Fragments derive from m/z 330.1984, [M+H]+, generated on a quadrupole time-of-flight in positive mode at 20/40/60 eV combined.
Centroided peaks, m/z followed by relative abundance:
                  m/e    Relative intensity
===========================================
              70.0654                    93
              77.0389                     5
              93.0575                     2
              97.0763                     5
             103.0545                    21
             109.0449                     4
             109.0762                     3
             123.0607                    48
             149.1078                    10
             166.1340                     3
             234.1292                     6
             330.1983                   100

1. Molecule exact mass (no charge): 329.1903
2. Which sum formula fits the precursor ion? C19H25FN3O+
3. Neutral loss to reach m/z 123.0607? C11H17N3O
4. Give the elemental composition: C19H24FN3O
5. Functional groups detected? amide; benzene ring; pyrrolidine; pyrazole; aryl fluoride
6. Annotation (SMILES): Cc1n[nH]c(C)c1C1CCCN1C(=O)CC(C)c1ccc(F)cc1
